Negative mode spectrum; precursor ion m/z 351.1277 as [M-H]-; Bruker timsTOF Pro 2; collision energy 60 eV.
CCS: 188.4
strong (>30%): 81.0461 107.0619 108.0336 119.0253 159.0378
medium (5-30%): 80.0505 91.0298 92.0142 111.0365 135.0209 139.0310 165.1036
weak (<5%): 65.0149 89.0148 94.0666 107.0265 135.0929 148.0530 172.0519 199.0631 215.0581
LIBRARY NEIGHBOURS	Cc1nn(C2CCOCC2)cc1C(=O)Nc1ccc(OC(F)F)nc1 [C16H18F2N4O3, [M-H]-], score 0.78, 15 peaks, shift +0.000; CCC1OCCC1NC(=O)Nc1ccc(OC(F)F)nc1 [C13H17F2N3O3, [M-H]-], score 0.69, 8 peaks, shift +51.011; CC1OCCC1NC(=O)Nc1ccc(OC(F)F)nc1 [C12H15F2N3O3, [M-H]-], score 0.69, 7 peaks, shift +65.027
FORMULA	C16H18F2N4O3
FRAGMENTS	159.0378 C6H5F2N2O-, 119.0253 C6H3N2O-, 107.0619 C6H7N2-, 81.0461 C4H5N2-, 80.0505 C5H6N-
NAME	N-[6-(difluoromethoxy)pyridin-3-yl]-5-methyl-1-(oxan-4-yl)-1H-pyrazole-4-carboxamide
SMILES	Cc1c(C(=O)Nc2ccc(OC(F)F)nc2)cnn1C1CCOCC1
